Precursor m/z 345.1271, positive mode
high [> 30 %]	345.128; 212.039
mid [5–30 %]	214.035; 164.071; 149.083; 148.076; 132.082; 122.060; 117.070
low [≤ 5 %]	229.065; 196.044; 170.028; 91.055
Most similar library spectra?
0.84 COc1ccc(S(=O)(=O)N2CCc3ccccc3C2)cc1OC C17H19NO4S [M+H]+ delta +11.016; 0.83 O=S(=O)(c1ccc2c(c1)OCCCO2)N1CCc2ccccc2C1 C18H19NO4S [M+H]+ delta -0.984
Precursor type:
[M+H]+
Formula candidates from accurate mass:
C12H19F3N2O6 (+0.9 ppm), C18H20N2O3S (+1.0 ppm), C13H23F3N2OS2 (-1.6 ppm), C15H24ClF3OS (+2.8 ppm); 80 CHNOPSFCl formulas within 10 ppm
Formula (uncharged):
C18H20N2O3S
What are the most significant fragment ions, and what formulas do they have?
212.039 C9H10NO3S+, 196.044 C9H10NO2S+, 149.083 C9H11NO+, 148.076 C9H10NO+, 132.082 C9H10N+, 117.070 C9H9+, 91.055 C7H7+
Which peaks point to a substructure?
91.055 = benzyl/tropylium
Structure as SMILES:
CC(=O)N(C)c1ccc(S(=O)(=O)NC2CC2c2ccccc2)cc1
Instrument:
Bruker timsTOF Pro 2
CE:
20 eV
Collision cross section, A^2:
186.7
